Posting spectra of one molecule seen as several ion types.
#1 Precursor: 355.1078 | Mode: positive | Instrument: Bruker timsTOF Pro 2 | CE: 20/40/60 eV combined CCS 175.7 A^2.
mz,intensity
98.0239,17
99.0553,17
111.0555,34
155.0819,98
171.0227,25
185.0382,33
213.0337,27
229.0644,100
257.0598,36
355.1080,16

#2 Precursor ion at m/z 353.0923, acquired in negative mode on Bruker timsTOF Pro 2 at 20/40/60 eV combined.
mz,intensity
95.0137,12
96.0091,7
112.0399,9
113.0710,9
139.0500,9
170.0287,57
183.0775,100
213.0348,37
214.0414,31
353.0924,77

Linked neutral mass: 354.1005 from 355.1078 as [M+H]+; 354.0996 from 353.0923 as [M-H]-
{"formula": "C14H18N4O5S", "fragments": "from the [M+H]+ precursor, 257.0598 C10H13N2O4S+, 229.0644 C9H13N2O3S+, 185.0382 C7H9N2O2S+, 155.0819 C7H11N2O2+, 111.0555 C5H7N2O+", "name": "N-(2,5-dioxopyrrolidin-3-yl)-N-ethyl-2-({[(5-methyl-1,2-oxazol-3-yl)carbamoyl]methyl}sulfanyl)acetamide", "smiles": "CCN(C(=O)CSCC(=O)Nc1cc(C)on1)C1CC(=O)NC1=O"}
